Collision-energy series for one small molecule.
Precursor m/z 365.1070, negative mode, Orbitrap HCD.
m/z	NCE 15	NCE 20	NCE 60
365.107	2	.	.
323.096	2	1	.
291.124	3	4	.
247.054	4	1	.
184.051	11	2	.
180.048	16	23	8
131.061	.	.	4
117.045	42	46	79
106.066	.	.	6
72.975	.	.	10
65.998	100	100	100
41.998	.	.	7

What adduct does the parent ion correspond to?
[M-H]-
Fragment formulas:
184.051 C10H6N3O-, 180.048 C9H10NOS-, 72.975 C2HOS-
From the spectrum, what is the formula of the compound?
C19H18N4O2S
Suggested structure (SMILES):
Cc1ccc(NC(=O)CSc2nc(=O)cc(N)n2-c2ccccc2)cc1
